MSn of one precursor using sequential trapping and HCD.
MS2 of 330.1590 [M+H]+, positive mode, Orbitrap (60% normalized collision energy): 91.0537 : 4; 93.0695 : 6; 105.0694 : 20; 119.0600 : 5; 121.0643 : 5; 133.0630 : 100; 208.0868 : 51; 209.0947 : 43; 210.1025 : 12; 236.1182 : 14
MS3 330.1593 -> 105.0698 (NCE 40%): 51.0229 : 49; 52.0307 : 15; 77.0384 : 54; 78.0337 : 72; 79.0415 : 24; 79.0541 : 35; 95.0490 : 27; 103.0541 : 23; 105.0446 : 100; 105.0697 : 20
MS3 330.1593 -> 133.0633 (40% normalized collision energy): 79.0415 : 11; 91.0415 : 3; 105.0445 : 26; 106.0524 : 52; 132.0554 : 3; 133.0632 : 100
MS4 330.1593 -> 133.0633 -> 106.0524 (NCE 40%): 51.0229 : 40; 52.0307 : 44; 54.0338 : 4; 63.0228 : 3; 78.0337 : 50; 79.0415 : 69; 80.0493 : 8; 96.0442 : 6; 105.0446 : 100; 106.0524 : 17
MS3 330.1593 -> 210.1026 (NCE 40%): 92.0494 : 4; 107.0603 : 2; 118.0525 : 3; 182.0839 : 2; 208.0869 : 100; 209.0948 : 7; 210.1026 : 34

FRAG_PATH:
C21H20N3O+ -(C13H11N3O)-> C8H9+
C21H20N3O+ -(C14H13O)-> C7H7N3+ -(CHN)-> C6H6N2+
C21H20N3O+ -(C8H8O)-> C13H12N3+
What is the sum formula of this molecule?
C21H19N3O
Annotation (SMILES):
c1ccc(Nc2nc3ccccc3n2CCOc2ccccc2)cc1
